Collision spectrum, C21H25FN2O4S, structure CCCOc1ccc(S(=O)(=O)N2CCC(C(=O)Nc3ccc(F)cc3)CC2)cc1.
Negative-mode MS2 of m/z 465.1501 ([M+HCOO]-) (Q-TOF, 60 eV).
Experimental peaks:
+++ (above 30% of base peak): 214.054, 170.999, 107.036
++ (5-30%): 110.040, 108.022
+ (below 5%): 199.048, 199.041, 135.080
CCS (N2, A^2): 286.1
